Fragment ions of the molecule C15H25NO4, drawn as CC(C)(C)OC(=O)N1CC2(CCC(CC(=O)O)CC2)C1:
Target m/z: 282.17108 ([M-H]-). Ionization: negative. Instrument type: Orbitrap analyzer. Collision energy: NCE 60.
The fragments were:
tall (>30%): 182.11755
medium (5-30%): 57.03396, 153.09099, 180.10176
short (<5%): 73.06529
